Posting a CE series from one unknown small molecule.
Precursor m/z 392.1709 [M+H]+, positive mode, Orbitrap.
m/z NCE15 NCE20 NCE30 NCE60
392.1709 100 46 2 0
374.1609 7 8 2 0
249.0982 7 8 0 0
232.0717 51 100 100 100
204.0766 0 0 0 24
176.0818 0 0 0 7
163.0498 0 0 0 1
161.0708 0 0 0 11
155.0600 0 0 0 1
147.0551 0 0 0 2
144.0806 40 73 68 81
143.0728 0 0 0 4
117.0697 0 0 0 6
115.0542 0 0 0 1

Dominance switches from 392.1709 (C21H22N5O3+) to 232.0717 (C11H10N3O3+) across the collision energy range.
{"fragments": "232.0717 C11H10N3O3+; 204.0766 C10H10N3O2+; 144.0806 C10H10N+", "formula": "C21H21N5O3", "smiles": "Cc1cc(C(=O)NCCc2c[nH]c3ccccc23)c2c(=O)n(C)c(=O)n(C)c2n1", "name": "N-[2-(1H-INDOL-3-YL)ETHYL]-1,3,7-TRIMETHYL-2,4-DIOXO-1H,2H,3H,4H-PYRIDO[2,3-D]PYRIMIDINE-5-CARBOXAMIDE"}
